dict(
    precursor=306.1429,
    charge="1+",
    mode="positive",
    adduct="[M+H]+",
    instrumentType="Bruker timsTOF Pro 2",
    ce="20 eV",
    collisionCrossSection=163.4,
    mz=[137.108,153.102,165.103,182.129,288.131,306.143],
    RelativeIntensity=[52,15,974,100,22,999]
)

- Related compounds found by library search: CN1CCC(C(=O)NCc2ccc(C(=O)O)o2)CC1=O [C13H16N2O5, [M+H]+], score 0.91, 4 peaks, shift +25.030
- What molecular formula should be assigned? C13H18F3N3O2
- Assign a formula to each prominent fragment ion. 182.129 C9H16N3O+
- 2D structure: [nH]1nc(CC)c(CC)c(CNC(=O)C(C)C(F)(F)F)c1=O
